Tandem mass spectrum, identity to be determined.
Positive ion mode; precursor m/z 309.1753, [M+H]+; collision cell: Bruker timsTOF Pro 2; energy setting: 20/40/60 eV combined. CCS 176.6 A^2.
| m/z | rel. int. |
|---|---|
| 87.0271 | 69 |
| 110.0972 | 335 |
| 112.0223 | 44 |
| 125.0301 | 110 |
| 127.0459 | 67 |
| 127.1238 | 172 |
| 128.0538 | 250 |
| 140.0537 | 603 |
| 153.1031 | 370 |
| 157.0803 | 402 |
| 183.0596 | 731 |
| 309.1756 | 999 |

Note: [M+H]+ assumed; M = 309.1753 - 1.0073 = 308.1680 Da.
Tolerance 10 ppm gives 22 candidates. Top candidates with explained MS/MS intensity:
C12H25FN4O2S -0.7 ppm, 77%
C13H29N2O2PS -2.3 ppm, 77%
C15H24N4OS +3.1 ppm, 100%
Assigned: C15H24N4OS; ppm error +3.1; rings + double bonds 6.
Formulas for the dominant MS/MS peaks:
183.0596 C8H11N2OS+, loss of C7H14N2
157.0803 C7H13N2S+, loss of C8H12N2O
153.1031 C8H13N2O+, loss of C7H12N2S
140.0537 C7H10NS+, loss of C8H15N3O
110.0972 C7H12N+, loss of C8H13N3OS
So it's CCc1cnc(CCNC(=O)NC2CC23CCNCC3)s1, which fits C15H24N4OS.
